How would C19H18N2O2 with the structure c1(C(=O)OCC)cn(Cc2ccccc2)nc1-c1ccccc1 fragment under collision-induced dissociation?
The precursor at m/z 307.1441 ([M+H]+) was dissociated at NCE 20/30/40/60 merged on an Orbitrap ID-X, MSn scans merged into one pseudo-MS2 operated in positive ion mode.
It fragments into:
51.023 (int. 5), 63.023 (int. 5), 65.038 (int. 45), 91.054 (int. 100) <C7H7+>, 307.144 (int. 11) <C19H19N2O2+>
